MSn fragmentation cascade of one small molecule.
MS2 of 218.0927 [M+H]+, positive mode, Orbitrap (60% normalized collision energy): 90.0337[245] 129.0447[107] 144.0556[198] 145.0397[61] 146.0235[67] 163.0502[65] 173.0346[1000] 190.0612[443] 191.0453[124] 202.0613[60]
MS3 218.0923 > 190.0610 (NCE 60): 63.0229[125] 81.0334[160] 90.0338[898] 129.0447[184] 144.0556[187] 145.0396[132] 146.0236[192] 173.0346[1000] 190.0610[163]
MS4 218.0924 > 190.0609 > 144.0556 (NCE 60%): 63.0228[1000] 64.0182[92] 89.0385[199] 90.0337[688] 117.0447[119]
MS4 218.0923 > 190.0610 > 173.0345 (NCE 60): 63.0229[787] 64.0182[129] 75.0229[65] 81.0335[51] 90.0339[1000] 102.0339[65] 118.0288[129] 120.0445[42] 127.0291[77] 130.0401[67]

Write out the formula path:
C11H12N3O2+ -(C2H4)-> C9H8N3O2+ -(CH2O2)-> C8H6N3+
C11H12N3O2+ -(C2H4)-> C9H8N3O2+ -(H3N)-> C9H5N2O2+
1. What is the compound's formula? C11H11N3O2
2. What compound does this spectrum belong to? 4-(ethylamino)quinazoline-7-carboxylic acid
3. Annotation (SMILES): CCNc1ncnc2cc(C(=O)O)ccc12
